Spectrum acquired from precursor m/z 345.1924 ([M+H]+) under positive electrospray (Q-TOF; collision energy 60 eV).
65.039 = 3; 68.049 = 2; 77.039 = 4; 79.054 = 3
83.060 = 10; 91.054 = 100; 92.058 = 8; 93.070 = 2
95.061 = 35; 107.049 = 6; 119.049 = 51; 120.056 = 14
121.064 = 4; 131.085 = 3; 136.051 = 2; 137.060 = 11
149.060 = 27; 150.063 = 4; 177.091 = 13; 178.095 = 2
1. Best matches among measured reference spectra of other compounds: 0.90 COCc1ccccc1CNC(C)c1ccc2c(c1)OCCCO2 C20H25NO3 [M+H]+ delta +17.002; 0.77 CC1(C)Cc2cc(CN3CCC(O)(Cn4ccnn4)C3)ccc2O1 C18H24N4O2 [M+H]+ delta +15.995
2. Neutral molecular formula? C18H24N4O3
3. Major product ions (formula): 119.049 C8H7O+, 95.061 C5H7N2+, 91.054 C7H7+
4. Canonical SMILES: CC(NC(=O)N(C)Cc1cnn(C)c1)c1ccc2c(c1)OCCCO2
